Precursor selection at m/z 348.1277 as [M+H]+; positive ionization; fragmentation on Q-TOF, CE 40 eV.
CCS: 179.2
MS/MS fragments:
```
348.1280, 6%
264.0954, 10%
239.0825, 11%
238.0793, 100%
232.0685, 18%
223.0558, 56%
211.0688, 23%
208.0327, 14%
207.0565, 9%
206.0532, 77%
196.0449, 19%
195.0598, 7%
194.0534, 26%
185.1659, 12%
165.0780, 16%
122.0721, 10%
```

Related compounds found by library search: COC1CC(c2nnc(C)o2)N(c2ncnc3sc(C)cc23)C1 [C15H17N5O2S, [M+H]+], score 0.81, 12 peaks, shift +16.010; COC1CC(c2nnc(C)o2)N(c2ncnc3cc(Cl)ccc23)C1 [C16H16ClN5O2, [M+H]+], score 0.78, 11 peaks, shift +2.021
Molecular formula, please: C16H15F2N5O2
DBE: 11
Candidate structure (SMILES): COC1CC(c2nnc(C)o2)N(c2ncnc3cc(F)c(F)cc23)C1
